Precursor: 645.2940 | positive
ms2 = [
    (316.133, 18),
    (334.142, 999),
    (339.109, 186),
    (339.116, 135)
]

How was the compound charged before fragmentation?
[2M+Na]+
Which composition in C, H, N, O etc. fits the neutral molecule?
C19H21NO3
For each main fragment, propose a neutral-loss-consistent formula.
334.142 C19H21NNaO3+
MS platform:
Bruker timsTOF Pro 2
Which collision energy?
40 eV
CCS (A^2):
242.1
